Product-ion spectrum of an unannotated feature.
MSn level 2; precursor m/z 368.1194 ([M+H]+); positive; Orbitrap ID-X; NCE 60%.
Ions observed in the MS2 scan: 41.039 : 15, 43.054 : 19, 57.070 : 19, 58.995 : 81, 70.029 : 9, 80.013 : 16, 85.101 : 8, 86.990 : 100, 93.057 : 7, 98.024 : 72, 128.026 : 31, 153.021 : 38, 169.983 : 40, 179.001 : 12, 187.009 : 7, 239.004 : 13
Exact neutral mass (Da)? 367.1121
For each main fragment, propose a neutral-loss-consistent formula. 169.983 C7H5ClNS+, 153.021 C7H6ClN2+, 128.026 C6H7ClN+, 98.024 C4H4NO2+, 86.990 C3H3OS+, 58.995 C2H3S+, 57.070 C4H9+, 43.054 C3H7+
m/z 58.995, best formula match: C2H3S+
Which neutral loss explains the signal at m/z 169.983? C10H18N2O2
Which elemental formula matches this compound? C17H22ClN3O2S
Functional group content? amide; aniline nitrogen; thioether; benzene ring; aryl chloride
Structural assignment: CCCCCCNC(=O)CC1SC(Nc2ccc(Cl)cc2)=NC1=O
